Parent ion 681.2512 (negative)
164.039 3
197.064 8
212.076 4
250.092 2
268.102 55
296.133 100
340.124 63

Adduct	[2M-H]-
Formula	C16H23NO5S
Fragments	340.124 C16H22NO5S-, 296.133 C15H22NO3S-, 268.102 C13H18NO3S-
Smiles	Cc1cc(C)c(S(=O)(=O)N2CCC(O)C2C)c(C)c1CC(=O)O
Name	rac-2-(3-{[(2R,3R)-3-hydroxy-2-methylpyrrolidin-1-yl]sulfonyl}-2,4,6-trimethylphenyl)acetic acid
Instrument	Bruker timsTOF Pro 2
Collision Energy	20/40/60 eV combined
Ccs	244.8
